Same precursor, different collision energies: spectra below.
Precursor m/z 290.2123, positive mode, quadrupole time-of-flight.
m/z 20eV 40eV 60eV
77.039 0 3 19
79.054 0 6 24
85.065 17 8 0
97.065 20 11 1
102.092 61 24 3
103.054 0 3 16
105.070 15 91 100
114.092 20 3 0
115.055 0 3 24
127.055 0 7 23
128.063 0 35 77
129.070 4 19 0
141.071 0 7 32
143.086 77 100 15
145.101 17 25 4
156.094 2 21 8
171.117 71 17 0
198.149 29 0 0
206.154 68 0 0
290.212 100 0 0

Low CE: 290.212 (C18H28NO2+) most intense. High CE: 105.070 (C8H9+) most intense.
Q: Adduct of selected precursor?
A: [M+H]+
Q: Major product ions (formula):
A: 206.154 C13H20NO+; 198.149 C11H20NO2+; 171.117 C13H15+; 156.094 C12H12+; 145.101 C11H13+; 143.086 C11H11+; 141.071 C11H9+; 129.070 C10H9+
Q: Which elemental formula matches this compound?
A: C18H27NO2
Q: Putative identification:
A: 3-methyl-N-{[4-(2-methylphenyl)oxan-4-yl]methyl}butanamide
Q: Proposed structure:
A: c1ccc(C)c(C2(CNC(=O)CC(C)C)CCOCC2)c1
